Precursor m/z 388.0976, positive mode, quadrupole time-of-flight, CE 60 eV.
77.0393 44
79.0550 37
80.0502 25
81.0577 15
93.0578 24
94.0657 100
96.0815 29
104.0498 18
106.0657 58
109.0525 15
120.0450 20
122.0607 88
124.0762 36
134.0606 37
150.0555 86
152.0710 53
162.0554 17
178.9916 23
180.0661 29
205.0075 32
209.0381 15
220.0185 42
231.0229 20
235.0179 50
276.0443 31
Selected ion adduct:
[M+H]+
Suggest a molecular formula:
C18H17N3O5S
Fragment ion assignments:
150.0555 C8H8NO2+, 122.0607 C7H8NO+, 94.0657 C6H8N+
Double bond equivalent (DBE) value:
12
Detected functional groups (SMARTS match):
amide, benzene ring, thiazole
SMILES:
c1c2c(cc3nc(NC(=O)c4coc(C5CCOCC5)n4)sc13)OCCO2
